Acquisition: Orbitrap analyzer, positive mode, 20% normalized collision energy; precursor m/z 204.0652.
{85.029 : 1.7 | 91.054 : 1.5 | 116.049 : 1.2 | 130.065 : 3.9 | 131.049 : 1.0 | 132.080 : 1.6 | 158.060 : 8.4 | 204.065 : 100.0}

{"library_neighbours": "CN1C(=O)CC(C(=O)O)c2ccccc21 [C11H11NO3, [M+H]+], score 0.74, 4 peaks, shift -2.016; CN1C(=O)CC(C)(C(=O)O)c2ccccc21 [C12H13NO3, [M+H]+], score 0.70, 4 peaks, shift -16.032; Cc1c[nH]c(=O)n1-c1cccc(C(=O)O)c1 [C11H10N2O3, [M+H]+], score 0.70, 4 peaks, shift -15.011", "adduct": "[M+H]+", "formula": "C11H9NO3", "fragments": "158.060 C10H8NO+; 130.065 C9H8N+", "groups": "carboxylic acid, benzene ring", "smiles": "O=C(O)c1ncc(Cc2ccccc2)o1"}
